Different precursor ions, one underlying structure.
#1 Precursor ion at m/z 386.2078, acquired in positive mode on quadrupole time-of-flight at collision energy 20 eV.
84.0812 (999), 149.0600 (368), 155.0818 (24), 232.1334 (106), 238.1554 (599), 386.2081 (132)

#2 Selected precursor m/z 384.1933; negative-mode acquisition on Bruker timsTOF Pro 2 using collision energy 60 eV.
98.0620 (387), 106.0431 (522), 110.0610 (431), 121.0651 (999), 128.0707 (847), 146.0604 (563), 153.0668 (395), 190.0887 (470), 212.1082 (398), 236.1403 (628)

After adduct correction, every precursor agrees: 385.2005 from 386.2078 as [M+H]+; 385.2006 from 384.1933 as [M-H]-.
1. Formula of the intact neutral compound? C21H27N3O4
2. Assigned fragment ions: from the [M+H]+ precursor, 238.1554 C12H20N3O2+, 232.1334 C14H18NO2+, 149.0600 C9H9O2+, 84.0812 C5H10N+
3. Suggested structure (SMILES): CCc1ccc(O)c(C(=O)N2CCCCC2c2nnc(C3CCOCC3)o2)c1
